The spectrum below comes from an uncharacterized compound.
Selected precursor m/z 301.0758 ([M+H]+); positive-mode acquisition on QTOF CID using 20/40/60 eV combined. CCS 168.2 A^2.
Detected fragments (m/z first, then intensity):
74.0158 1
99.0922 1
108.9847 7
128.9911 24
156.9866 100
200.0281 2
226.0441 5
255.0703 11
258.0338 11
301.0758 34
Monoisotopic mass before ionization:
300.0677
Interpreted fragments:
258.0338 C11H10ClFNO3+, 255.0703 C12H13ClFN2O+, 226.0441 C11H10ClFNO+, 156.9866 C7H3ClFO+, 128.9911 C6H3ClF+
Mass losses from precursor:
CH2O2 (formic acid (or H2O + CO)) to 255.0703, C2H5NO2 (glycine) to 226.0441
Composition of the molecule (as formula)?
C13H14ClFN2O3
How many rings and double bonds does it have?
7
What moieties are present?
carboxylic acid, amide, tertiary amine, benzene ring, piperazine, aryl fluoride, aryl chloride
Structure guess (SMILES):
O=C(O)CN1CCN(C(=O)c2c(F)cccc2Cl)CC1
